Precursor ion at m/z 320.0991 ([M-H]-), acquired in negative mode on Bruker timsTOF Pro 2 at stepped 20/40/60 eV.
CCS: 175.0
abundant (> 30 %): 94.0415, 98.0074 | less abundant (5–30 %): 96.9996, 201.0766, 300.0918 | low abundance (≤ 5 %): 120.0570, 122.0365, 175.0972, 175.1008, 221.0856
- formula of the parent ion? C14H15FN5OS-
- Composition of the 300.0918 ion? C14H14N5OS-
- Which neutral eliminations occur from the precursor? FH (hydrogen fluoride) to 300.0918
- What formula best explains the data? C14H16FN5OS
- Rings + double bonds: 9
- Can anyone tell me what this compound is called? 3-{[(2S,4S)-4-fluoro-1-(pyridazin-3-yl)pyrrolidin-2-yl]methyl}-1-(thiophen-3-yl)urea
- Structure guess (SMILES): O=C(NCC1CC(F)CN1c1cccnn1)Nc1ccsc1
